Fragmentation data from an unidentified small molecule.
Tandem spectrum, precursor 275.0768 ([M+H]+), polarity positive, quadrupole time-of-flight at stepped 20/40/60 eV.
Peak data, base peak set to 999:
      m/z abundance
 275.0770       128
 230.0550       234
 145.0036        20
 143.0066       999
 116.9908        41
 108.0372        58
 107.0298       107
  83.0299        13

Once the [M+H]+ adduct is accounted for, M = 275.0768 - 1.0073 = 274.0695 Da.
formula_candidates=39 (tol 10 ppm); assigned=C12H13ClF2N2O; error=+3.9 ppm; rdbe=6
Fragment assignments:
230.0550 C11H11ClF2N+, loss of formamide (or NH3 + CO) (CH3NO)
108.0372 C7H5F+, loss of C5H9ClFN2O
It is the C12H13ClF2N2O compound drawn as NC(=O)C1CC(F)CN1Cc1ccc(Cl)c(F)c1.
